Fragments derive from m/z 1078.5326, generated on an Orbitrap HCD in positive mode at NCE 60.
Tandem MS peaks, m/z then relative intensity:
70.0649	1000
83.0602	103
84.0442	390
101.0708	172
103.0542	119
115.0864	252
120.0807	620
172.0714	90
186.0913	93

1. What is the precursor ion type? [M+H]+
2. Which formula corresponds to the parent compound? C50H71N13O14
3. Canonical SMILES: C(N)(Cc1ccccc1)C(=O)NC(CCC(N)=O)C(=O)N1CCCC1C(=O)NC(CCC(N)=O)C(=O)NC(CC(N)=O)C(=O)NCC(=O)NC(CCC(N)=O)C(=O)NC(Cc1ccccc1)C(=O)NC(C(=O)O)C(C)CC
4. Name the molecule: Nucleoprotein (396-404)
